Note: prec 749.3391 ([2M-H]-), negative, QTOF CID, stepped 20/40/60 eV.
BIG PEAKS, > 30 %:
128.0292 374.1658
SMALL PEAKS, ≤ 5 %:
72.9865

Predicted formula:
C18H25N5O2S
Deduce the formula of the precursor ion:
C36H49N10O4S2-
Label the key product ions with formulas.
374.1658 C18H24N5O2S-; 128.0292 C4H6N3S-
Inferred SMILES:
CCc1nnc(NC(=O)NC2CN(Cc3ccccc3)CCC2CO)s1
Which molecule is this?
1-[1-benzyl-4-(hydroxymethyl)piperidin-3-yl]-3-(5-ethyl-1,3,4-thiadiazol-2-yl)urea
